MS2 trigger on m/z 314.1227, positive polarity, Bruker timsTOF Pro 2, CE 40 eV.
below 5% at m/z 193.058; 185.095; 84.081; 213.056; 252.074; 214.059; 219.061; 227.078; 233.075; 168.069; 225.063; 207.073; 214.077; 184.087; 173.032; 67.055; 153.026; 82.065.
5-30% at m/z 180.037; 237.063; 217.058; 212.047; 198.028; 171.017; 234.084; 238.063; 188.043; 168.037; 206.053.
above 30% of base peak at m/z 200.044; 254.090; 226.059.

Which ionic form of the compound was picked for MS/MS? [M+H]+
Neutral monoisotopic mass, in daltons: 313.1150
Which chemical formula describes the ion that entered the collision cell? C13H15F3N5O+
What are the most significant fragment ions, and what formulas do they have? 254.090 C12H11F3N3+, 237.063 C12H8F3N2+, 226.059 C10H7F3N3+, 200.044 C8H5F3N3+, 180.037 C8H4F2N3+
The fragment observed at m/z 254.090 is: C12H11F3N3+
Neutral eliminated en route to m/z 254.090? CH4N2O
Telltale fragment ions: 84.081 = tetrahydropyridinium (piperidine type)
Write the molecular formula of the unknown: C13H14F3N5O
RDBE: 8
Moieties: nitrile; urea; pyridine; piperidine; trifluoromethyl
Write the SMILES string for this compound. N#Cc1ccc(C(F)(F)F)nc1NC1CCCN(C(N)=O)C1
